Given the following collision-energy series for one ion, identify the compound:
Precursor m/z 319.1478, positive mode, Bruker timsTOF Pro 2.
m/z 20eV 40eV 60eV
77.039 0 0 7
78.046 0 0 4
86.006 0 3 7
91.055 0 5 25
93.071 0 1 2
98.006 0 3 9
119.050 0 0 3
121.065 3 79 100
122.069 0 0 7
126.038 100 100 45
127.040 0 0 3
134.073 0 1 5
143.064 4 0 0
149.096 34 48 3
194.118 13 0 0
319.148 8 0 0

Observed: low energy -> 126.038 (C6H8NS+) base peak; high energy -> 121.065 (C8H9O+) base peak.
adduct: [M+H]+
formula: C17H22N2O2S
smiles: CCC(C(=O)NC(C)(C)c1nccs1)c1ccc(OC)cc1
name: 2-(4-methoxyphenyl)-N-[2-(1,3-thiazol-2-yl)propan-2-yl]butanamide
